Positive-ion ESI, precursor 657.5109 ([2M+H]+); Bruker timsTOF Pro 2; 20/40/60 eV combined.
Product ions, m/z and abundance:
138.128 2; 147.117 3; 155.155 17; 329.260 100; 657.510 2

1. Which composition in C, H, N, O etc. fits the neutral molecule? C21H32N2O
2. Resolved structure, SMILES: CC(C)Cc1ccc(CC(=O)N2CCC(C3CCNC3)CC2)cc1
3. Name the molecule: 2-[4-(2-methylpropyl)phenyl]-1-[4-(pyrrolidin-3-yl)piperidin-1-yl]ethan-1-one
